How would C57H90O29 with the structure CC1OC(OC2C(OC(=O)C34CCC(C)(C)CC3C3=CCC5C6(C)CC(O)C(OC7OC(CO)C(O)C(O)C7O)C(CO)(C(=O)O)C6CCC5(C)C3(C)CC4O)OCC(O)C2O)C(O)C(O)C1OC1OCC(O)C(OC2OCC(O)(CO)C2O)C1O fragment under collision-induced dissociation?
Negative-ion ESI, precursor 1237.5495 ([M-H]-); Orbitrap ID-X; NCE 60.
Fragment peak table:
71.013 ... 999;
73.029 ... 417;
85.029 ... 942;
89.024 ... 504;
101.024 ... 483;
113.024 ... 885;
115.040 ... 532;
131.035 ... 472;
143.035 ... 435
